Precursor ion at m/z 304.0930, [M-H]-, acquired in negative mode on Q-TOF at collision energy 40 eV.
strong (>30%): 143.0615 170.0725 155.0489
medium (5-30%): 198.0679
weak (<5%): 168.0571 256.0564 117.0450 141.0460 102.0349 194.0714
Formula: C15H16FN3OS
Smiles: Cc1cc(NC(=O)C2CCCS2)n(-c2ccccc2F)n1
